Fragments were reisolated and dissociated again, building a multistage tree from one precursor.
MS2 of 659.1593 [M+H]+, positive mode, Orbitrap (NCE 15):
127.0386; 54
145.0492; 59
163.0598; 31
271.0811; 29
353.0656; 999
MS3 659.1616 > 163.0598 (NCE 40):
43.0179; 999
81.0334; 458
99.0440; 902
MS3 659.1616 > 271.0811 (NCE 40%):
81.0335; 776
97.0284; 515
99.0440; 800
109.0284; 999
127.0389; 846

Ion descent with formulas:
C31H31O16+ -(C25H20O11)-> C6H11O5+
C31H31O16+ -(C19H16O9)-> C12H15O7+
FORMULA	C31H30O16
NP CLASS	Shikimates and Phenylpropanoids > Coumarins
SMILES	COc1cc2cc(Oc3ccc4ccc(=O)oc4c3)c(=O)oc2cc1OC1OC(COC(=O)CC(C)(O)CC(=O)O)C(O)C(O)C1O
NAME	HY-N8128
